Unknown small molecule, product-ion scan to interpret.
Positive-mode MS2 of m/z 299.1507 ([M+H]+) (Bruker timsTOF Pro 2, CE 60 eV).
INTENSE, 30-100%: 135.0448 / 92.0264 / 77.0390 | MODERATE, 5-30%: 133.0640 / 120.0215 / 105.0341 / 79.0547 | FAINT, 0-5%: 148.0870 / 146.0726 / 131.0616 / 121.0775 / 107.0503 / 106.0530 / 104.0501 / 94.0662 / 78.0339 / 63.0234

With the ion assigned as [M+H]+, the free molecule has mass 299.1507 - 1.0073 = 298.1434.
Formula: C16H18N4O2, +1.5 ppm, RDBE 10 (one of 28 candidates at 10 ppm).
The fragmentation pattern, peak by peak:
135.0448 C8H7O2+, loss of C8H12N4; methylenedioxybenzyl or methoxybenzoyl
105.0341 C7H5O+, loss of C9H14N4O; benzoyl
79.0547 C6H7+, loss of C10H12N4O2
77.0390 C6H5+, loss of C10H14N4O2; phenyl
Substructures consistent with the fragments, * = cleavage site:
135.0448 *C(=O)c1ccccc1OC
105.0341 *c1ccccc1OC
79.0547 *c1ccccc1*
77.0390 *c1ccccc1*
Verdict: 6-[1-(2-methoxybenzoyl)pyrrolidin-2-yl]pyridazin-3-amine, formula C16H18N4O2, SMILES C1CCC(c2ccc(N)nn2)N1C(=O)c1ccccc1OC.
